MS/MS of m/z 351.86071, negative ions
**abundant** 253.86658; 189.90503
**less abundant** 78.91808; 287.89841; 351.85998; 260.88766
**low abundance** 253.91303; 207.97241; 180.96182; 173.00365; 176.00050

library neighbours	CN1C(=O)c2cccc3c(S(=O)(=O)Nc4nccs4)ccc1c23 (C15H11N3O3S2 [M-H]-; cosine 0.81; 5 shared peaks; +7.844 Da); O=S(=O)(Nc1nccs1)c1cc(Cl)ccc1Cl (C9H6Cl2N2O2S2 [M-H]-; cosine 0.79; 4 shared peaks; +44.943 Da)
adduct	[M-H]-
formula	C8H5BrClN3O2S2
fragments	253.86658 C5H2BrClNO2S-; 189.90503 C5H2BrClN-; 78.91808 Br-
diagnostic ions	78.91808 = bromide
smiles	S(=O)(=O)(Nc1nccs1)c1cnc(Cl)c(Br)c1
instrument	Orbitrap ID-X
collision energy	NCE 30%
